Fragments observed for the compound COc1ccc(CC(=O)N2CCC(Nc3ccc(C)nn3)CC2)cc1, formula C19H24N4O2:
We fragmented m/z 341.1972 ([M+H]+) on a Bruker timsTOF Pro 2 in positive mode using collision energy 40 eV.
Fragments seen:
strong (>30%): 121.065 [C8H9O+] 110.072 [C5H8N3+] 84.081 [C5H10N+]
medium (5-30%): 193.145 [C10H17N4+] 176.119 [C10H14N3+] 82.065 [C5H8N+]
weak (<5%): 150.091 [C9H12NO+] 341.196 [C19H25N4O2+] 112.087 148.088 [C8H10N3+] 91.054 [C7H7+]
